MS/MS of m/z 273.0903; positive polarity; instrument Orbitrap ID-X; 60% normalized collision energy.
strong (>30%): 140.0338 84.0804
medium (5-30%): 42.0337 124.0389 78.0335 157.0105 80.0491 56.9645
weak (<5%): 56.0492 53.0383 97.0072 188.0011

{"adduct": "[M+H]+", "formula": "C11H16N2O4S", "diagnostic_ions": "84.0804 = tetrahydropyridinium (piperidine type)", "smiles": "C1CCCN(S(=O)(=O)c2cc(C(=O)O)n(C)c2)C1", "name": "1-methyl-4-(piperidine-1-sulfonyl)-1H-pyrrole-2-carboxylic acid"}
